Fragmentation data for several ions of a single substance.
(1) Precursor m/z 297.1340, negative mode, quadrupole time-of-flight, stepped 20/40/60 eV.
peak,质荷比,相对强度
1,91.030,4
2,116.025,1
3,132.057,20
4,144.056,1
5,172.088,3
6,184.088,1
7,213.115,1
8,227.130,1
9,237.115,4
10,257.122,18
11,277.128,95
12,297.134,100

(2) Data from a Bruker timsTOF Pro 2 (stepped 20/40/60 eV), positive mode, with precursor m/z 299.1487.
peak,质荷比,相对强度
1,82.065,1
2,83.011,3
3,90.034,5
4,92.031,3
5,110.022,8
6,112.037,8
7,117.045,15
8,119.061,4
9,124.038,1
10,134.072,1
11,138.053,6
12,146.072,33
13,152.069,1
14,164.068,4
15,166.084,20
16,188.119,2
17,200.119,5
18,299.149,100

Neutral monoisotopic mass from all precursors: 298.1413 from 297.1340 as [M-H]-, 298.1414 from 299.1487 as [M+H]+.
formula	C14H17F3N4
fragments	from the [M+H]+ precursor, 166.084 C7H11F3N+; 146.072 C8H8N3+; 117.045 C7H5N2+; 112.037 C3H5F3N+; 110.022 C3H3F3N+
smiles	n1c(NCC2CCN(CC(F)(F)F)C2)ccc(C#N)c1C
